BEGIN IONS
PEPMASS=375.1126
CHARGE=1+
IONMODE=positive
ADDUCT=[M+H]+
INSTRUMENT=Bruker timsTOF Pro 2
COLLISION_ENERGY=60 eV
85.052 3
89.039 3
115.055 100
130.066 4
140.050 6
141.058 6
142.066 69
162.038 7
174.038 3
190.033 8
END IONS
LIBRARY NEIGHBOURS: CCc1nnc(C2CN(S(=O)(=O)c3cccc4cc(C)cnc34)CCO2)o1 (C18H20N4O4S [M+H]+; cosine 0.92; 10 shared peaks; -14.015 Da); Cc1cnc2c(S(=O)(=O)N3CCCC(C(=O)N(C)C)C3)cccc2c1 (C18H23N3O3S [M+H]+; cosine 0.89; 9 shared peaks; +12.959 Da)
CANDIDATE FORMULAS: C17H18N4O4S (+1.2 ppm), C16H23ClN2O4S (-3.7 ppm), C12H18F4N4O3S (+4.7 ppm), C24H19ClO2 (-5.4 ppm), C9H23ClN8O2S2 (-5.5 ppm); 136 CHNOPSFCl formulas within 10 ppm
FORMULA: C17H18N4O4S
PRECURSOR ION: C17H19N4O4S+
SMILES: Cc1cnc2c(S(=O)(=O)N3CCOC(c4nnc(C)o4)C3)cccc2c1
